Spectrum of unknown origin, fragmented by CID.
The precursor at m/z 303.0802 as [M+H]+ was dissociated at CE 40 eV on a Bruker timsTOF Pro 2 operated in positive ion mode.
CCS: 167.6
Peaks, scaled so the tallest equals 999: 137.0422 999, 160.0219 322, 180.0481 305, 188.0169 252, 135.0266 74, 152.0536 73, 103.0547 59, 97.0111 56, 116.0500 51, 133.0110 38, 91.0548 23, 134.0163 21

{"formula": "C15H14N2O3S", "groups": "carboxylic acid, amide, pyridine, pyrrolidine, thiophene", "smiles": "O=C(O)c1ccc(C(=O)N2CCCC2c2ccsc2)cn1"}
